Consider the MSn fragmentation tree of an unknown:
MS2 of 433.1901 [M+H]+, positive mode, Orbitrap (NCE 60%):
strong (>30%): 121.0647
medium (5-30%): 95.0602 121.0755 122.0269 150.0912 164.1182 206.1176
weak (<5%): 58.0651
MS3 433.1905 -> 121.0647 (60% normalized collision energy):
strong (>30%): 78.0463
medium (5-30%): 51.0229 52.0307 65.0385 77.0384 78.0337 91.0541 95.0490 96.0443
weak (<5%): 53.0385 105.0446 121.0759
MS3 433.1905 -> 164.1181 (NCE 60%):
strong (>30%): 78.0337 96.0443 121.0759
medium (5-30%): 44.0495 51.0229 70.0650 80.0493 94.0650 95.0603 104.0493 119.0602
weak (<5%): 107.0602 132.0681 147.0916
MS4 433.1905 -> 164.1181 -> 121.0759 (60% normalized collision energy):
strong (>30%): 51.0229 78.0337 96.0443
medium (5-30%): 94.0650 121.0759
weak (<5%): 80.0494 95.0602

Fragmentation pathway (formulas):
C21H29N4O4S+ -(C13H20N4O3S)-> C8H9O+
C21H29N4O4S+ -(C12H15NO4S)-> C9H14N3+ -(C2H5N)-> C7H9N2+
1. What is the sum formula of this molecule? C21H28N4O4S
2. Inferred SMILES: N1(S(=O)(=O)CCCNC(=O)Cc2ccc(OC)cc2)CCN(c2ccccn2)CC1
